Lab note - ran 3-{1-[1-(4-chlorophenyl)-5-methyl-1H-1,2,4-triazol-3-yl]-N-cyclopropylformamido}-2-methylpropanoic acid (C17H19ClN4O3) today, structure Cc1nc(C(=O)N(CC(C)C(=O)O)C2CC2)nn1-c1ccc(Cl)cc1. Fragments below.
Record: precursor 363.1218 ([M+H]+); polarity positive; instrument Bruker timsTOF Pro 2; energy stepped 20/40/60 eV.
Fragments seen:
{"peaks": [[99.000, 16.3], [108.082, 6.9, "C7H10N+"], [111.000, 10.1, "C6H4Cl+"], [126.092, 10.7, "C7H12NO+"], [151.006, 41.7], [220.028, 100.0, "C10H7ClN3O+"], [238.038, 9.0], [259.076, 36.9, "C13H12ClN4+"], [289.086, 12.0, "C14H14ClN4O+"], [305.081, 4.3, "C14H14ClN4O2+"], [345.113, 14.7, "C17H18ClN4O2+"], [363.123, 32.2, "C17H20ClN4O3+"]]}
CCS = 186.8
